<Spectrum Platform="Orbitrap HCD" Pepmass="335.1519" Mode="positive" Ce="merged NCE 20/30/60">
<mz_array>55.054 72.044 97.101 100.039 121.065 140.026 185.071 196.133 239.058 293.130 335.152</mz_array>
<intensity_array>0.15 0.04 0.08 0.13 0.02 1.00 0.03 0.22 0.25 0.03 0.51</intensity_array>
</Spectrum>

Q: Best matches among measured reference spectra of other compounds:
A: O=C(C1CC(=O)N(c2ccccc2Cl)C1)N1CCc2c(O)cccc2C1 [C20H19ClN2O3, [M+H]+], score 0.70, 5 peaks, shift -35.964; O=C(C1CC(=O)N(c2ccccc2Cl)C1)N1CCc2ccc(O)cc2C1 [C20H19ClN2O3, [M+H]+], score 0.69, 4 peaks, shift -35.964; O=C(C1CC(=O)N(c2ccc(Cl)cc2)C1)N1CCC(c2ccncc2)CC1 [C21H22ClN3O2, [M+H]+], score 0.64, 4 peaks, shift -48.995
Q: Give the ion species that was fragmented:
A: [M+H]+
Q: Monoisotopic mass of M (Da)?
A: 334.1448
Q: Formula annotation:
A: C18H23ClN2O2
Q: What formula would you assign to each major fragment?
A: 239.058 C11H12ClN2O2+, 196.133 C11H18NO2+, 140.026 C7H7ClN+, 100.039 C4H6NO2+, 97.101 C7H13+, 72.044 C3H6NO+, 55.054 C4H7+
Q: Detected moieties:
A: amide, lactam, benzene ring, aryl chloride
Q: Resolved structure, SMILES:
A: CC1CCC(NC(=O)C2CC(=O)N(c3ccc(Cl)cc3)C2)CC1
